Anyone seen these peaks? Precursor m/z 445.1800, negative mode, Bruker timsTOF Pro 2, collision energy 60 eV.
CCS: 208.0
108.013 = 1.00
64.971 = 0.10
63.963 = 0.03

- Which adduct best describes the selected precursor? [M+HCOO]-
- Formula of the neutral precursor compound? C22H28N2O3S
- Peak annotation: 108.013 C2H6NO2S-, 64.971 HO2S-
- Please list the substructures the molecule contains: amide, sulfonamide, benzene ring
- Which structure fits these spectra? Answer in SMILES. Cc1ccc(S(=O)(=O)N(C)C)cc1C(=O)NC(C)c1ccc2c(c1)CCCC2
- So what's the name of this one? 5-(dimethylsulfamoyl)-2-methyl-N-[1-(5,6,7,8-tetrahydronaphthalen-2-yl)ethyl]benzamide
